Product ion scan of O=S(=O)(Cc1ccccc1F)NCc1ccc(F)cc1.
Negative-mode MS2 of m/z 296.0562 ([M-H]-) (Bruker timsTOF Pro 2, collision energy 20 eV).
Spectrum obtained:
228.0830 Th, 100
296.0560 Th, 18 C14H12F2NO2S-
200.0881 Th, 8
116.0501 Th, 7
187.0106 Th, 6 C7H6FNO2S-
167.0043 Th, 6 C7H5NO2S-
212.0887 Th, 6
173.0075 Th, 4 C7H6FO2S-
CCS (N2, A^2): 163.7
